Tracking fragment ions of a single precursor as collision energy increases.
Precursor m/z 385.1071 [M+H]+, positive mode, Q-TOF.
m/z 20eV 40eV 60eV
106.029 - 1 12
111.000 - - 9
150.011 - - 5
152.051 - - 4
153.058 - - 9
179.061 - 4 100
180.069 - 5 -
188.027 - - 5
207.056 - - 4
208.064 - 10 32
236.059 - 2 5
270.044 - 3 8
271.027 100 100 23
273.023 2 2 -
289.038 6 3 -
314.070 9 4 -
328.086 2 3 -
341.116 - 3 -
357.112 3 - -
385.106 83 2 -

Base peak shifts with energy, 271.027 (C14H8ClN2O2+) first, then 179.061 (C12H7N2+) at the top of the ramp.
Fragments: 271.027 C14H8ClN2O2+; 179.061 C12H7N2+
Formula: C19H17ClN4O3
Smiles: CN1CCN(C(=O)c2cc(-c3ccco3)n(-c3cccc(Cl)c3)n2)CC1=O
